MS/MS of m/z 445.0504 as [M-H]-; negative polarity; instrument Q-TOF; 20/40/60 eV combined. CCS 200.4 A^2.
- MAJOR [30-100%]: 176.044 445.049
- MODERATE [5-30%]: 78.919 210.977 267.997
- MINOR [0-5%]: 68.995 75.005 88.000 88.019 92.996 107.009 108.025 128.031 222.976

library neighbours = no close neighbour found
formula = C17H18BrF3N4O2
diagnostic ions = 78.919 = bromide
smiles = O=C(NCC(CO)Cc1ccc(Br)cc1)c1nnn(C2CC2)c1C(F)(F)F
